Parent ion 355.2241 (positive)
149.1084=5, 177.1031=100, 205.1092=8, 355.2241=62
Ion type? [M+H]+
Possible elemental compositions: C19H26N6O (0.0 ppm), C21H29F3O (-0.6 ppm), C11H30N8O3S (+1.9 ppm), C21H35ClS (+5.7 ppm), C14H32FN4O3P (-7.9 ppm); 34 CHNOPSFCl formulas within 10 ppm
Anyone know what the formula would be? C19H26N6O
Formula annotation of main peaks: 205.1092 C10H13N4O+, 177.1031 C10H13N2O+, 149.1084 C9H13N2+
Enter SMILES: CCCn1ncc(C(=O)N2CCCC(c3ccnc(N)n3)C2)c1C1CC1
Which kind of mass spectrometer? Bruker timsTOF Pro 2
Collision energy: 20 eV
CCS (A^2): 184.5
